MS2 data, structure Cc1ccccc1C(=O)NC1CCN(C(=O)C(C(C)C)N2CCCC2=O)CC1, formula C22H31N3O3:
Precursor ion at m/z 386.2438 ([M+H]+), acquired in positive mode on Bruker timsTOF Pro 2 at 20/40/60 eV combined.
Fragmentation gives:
strong (>30%): 168.103 [C9H14NO2+] 140.108 [C8H14NO+]
medium (5-30%): 98.061 [C5H8NO+] 86.061 [C4H8NO+]
weak (<5%): 386.244 [C22H32N3O3+]
